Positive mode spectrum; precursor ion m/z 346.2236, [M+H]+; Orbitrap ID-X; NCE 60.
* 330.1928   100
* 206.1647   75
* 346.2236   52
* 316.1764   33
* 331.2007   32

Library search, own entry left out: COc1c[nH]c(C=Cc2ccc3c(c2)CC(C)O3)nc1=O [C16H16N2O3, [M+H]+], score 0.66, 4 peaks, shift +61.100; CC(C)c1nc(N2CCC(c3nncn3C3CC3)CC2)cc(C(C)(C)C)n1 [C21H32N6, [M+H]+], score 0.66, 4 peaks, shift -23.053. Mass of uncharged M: 345.2165. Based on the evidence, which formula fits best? C18H27N5O2. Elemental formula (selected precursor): C18H28N5O2+. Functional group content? imide; urea; piperidine; pyrimidine. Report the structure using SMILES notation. CC(C)c1nc(N2CCCC3(C2)NC(=O)NC3=O)cc(C(C)(C)C)n1.
